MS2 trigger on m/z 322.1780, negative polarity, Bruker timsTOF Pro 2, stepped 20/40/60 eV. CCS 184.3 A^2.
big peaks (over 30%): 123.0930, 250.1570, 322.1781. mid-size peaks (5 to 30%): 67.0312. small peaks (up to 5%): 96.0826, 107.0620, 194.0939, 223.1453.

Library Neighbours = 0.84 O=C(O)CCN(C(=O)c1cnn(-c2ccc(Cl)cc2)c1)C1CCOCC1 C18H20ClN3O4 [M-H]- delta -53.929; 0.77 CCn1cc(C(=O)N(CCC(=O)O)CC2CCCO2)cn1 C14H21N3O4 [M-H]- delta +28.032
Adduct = [M-H]-
Formula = C16H25N3O4
Fragments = 250.1570 C13H20N3O2-, 194.0939 C9H12N3O2-, 123.0930 C7H11N2-, 96.0826 C6H10N-, 67.0312 C3H3N2-
Smiles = CC(C)(C)n1cc(C(=O)N(CCC(=O)O)C2CCOCC2)cn1
Name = 3-[1-(1-tert-butyl-1H-pyrazol-4-yl)-N-(oxan-4-yl)formamido]propanoic acid
